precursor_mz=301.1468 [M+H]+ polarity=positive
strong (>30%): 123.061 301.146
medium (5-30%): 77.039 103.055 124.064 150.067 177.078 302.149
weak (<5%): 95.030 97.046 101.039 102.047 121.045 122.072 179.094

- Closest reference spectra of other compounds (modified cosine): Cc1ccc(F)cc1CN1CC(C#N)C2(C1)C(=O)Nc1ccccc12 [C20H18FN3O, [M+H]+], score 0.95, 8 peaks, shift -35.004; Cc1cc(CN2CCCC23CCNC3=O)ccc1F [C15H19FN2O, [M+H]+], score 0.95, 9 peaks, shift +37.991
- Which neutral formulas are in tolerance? C16H17FN4O (+2.9 ppm), C12H22F2O6 (+3.6 ppm), C12H25FO5S (-3.8 ppm), C11H17F5N4 (+7.3 ppm); 32 CHNOPSFCl formulas within 10 ppm
- What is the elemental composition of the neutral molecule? C16H17FN4O
- Can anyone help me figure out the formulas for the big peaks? 177.078 C8H9N4O+; 150.067 C7H8N3O+; 123.061 C8H8F+; 97.046 C6H6F+
- Proposed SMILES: Cc1ccc(F)cc1CNCCc1nnc(-c2ccco2)[nH]1
- MS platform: Bruker timsTOF Pro 2
- Collision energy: stepped 20/40/60 eV
- Collision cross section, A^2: 169.6
